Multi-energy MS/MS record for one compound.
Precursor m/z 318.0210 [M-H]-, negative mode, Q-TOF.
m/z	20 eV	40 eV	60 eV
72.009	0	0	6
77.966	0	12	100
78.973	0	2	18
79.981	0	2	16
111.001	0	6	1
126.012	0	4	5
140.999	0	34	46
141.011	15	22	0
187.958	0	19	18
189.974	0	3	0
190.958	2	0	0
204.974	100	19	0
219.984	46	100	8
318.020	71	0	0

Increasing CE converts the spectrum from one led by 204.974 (C7H6ClO3S-) to one led by 77.966 (NO2S-).
{"fragments": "219.984 C7H7ClNO3S-, 204.974 C7H6ClO3S-, 187.958 C6H3ClNO2S-, 141.011 C7H6ClO-, 79.981 H2NO2S-, 78.973 HNO2S-, 77.966 NO2S-", "formula": "C12H14ClNO5S", "smiles": "C=CCC(NS(=O)(=O)c1ccc(Cl)cc1OC)C(=O)O", "name": "2-(4-chloro-2-methoxybenzenesulfonamido)pent-4-enoic acid"}
